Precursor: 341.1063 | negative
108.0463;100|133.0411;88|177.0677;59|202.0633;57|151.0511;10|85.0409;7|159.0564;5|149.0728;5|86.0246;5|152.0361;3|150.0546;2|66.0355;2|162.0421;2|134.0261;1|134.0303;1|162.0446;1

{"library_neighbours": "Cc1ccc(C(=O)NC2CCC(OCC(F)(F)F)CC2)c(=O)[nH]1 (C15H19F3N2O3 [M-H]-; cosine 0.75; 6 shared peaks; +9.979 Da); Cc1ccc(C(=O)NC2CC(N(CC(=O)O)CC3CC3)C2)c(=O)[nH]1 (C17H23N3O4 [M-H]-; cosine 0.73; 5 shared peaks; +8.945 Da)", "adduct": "[M-H]-", "formula": "C17H15FN4O3", "precursor_ion": "C17H14FN4O3-", "fragments": "159.0564 C9H7N2O-, 151.0511 C7H7N2O2-, 133.0411 C7H5N2O-", "rdbe": "12", "smiles": "Cc1ccc(C(=O)NC(C)c2nc(-c3cccc(F)c3)no2)c(=O)[nH]1", "instrument": "Bruker timsTOF Pro 2", "collision_energy": "40 eV", "ccs": "188.2"}
